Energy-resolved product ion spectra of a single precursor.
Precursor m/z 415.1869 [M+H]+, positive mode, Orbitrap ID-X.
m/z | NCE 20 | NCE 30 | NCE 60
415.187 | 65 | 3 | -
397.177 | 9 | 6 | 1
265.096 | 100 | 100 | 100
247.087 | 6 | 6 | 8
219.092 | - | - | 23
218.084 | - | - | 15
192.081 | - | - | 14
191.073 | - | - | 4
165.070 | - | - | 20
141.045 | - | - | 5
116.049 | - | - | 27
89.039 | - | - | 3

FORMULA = C23H22N6O2
SMILES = CN(C)C(=O)Cn1ccc(NC(=O)c2cc(-c3ccccc3)n(-c3ccccc3)n2)n1
